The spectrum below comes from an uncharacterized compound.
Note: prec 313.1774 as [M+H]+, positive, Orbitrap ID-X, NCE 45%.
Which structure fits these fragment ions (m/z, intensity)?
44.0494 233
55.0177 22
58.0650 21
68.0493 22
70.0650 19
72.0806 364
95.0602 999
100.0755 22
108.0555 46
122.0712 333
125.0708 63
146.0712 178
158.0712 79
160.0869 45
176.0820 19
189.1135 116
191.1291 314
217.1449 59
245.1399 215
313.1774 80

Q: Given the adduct [M+H]+, what is the neutral mass? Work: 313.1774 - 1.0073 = 312.1701 Da.
Candidates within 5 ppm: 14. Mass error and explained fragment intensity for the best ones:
C8H22ClFN10 -0.1 ppm, 45%
C16H20N6O +0.8 ppm, 100%
C16H28N2S2 +2.3 ppm, 59%
C13H21FN6O2 -2.8 ppm, 91%
C14H25N4O2P -4.4 ppm, 91%
Record: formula C16H20N6O; mass accuracy +0.8 ppm; RDBE 10; chosen by fragment support.
Main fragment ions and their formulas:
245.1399 C13H17N4O+, loss of C3H4N2
191.1291 C10H15N4+, loss of C6H6N2O
146.0712 C8H8N3+, loss of C8H13N3O
122.0712 C6H8N3+, loss of C10H13N3O
95.0602 C5H7N2+, loss of C11H14N4O
72.0806 C4H10N+, loss of C12H11N5O
44.0494 C2H6N+, loss of C14H15N5O
Q: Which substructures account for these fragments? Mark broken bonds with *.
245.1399 *C(C)C(=O)N1CC2CN(c3ncccn3)CC2C1
191.1291 *N1CC2CN(c3ncccn3)CC2C1
146.0712 *C1CN(c2ncccn2)CC1*
122.0712 *CN(C*)c1ncccn1
Matched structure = 2-(1H-pyrazol-1-yl)-1-[5-(pyrimidin-2-yl)-octahydropyrrolo[3,4-c]pyrrol-2-yl]propan-1-one, C16H20N6O, CC(C(=O)N1CC2CN(c3ncccn3)CC2C1)n1cccn1
